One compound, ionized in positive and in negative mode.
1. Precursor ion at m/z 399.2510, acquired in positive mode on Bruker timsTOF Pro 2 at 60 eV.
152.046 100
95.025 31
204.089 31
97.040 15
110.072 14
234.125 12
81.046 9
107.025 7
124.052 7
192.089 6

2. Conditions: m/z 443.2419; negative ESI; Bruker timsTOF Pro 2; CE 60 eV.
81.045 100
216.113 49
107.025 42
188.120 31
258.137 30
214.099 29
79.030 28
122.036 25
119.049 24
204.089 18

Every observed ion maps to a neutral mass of 398.2437 from 399.2510 as [M+H]+, 398.2437 from 443.2419 as [M+HCOO]-.
Empirical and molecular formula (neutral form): C21H30N6O2. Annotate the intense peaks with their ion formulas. from the [M+HCOO]- precursor, 216.113 C12H14N3O-; 122.036 C5H4N3O-; 107.025 C5H3N2O-; 81.045 C4H5N2-; 79.030 C4H3N2-. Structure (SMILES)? C1(n2ncc(NC(=O)c3cnn(CC(=O)NC4CCCCC4)c3)c2C)CCCC1.
